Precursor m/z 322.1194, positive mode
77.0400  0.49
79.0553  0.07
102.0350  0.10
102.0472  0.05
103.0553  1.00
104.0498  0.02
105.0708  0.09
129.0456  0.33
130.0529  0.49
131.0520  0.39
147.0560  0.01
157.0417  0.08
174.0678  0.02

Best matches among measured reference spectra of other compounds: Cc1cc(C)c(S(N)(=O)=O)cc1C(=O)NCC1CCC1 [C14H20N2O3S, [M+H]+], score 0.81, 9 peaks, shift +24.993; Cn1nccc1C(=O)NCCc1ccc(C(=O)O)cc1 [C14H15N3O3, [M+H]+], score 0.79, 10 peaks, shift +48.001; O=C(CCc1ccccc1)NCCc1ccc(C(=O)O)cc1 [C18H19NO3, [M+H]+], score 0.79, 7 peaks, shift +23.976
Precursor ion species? [M+H]+
What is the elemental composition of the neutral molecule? C18H15N3O3
Do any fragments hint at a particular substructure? 77.0400 = phenyl
Elucidated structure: O=C(O)c1ccc(CCNC(=O)c2ccc3nccnc3c2)cc1
Instrument: Bruker timsTOF Pro 2
Collision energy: 60 eV
Collision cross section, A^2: 167.7
